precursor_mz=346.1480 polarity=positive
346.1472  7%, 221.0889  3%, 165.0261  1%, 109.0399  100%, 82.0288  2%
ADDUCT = [M+H]+
CANDIDATE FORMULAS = C14H18F3N5O2 (-1.6 ppm), C17H17F2N5O (+1.8 ppm), C9H24FN7O2S2 (-2.8 ppm), C11H22ClF2N5O3 (+8.1 ppm); 58 CHNOPSFCl formulas within 10 ppm
FORMULA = C17H17F2N5O
FRAGMENTS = 221.0889 C12H11F2N2+; 109.0399 C5H5N2O+
GROUPS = amide; aniline nitrogen; nitrile; benzene ring; piperidine; pyrazole; aryl fluoride
SMILES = Cn1cc(C(=O)NC2CCN(c3c(F)cc(C#N)cc3F)CC2)cn1
INSTRUMENT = Bruker timsTOF Pro 2
COLLISION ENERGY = 20/40/60 eV combined
CCS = 181.7
